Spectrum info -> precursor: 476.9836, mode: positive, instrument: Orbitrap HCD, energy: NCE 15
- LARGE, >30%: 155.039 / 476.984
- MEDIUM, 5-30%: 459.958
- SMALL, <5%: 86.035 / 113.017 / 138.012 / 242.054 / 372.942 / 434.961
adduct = [M+H]+
formula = C14H17BrN6O2S3
fragments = 459.958 C14H15BrN5O2S3+; 155.039 C5H7N4S+
neutral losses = H3N (ammonia) to 459.958
rdbe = 9
class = Benzene and substituted derivatives / Benzenesulfonamides
smiles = NC(N)=Nc1nc(CSCCN=CNS(=O)(=O)c2ccc(Br)cc2)cs1
name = Ebrotidine
